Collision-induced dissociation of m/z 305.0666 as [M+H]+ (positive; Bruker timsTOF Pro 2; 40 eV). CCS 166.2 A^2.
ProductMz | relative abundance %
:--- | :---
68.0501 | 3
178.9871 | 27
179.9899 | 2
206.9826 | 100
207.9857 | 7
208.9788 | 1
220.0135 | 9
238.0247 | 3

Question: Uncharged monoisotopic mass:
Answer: 304.0590
Question: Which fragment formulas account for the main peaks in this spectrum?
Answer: 220.0135 C9H6ClF3N+, 206.9826 C8H3ClF3O+, 178.9871 C7H3ClF3+
Question: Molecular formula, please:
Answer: C13H12ClF3N2O
Question: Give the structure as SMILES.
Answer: CC(CC#N)N(C)C(=O)c1cc(Cl)cc(C(F)(F)F)c1
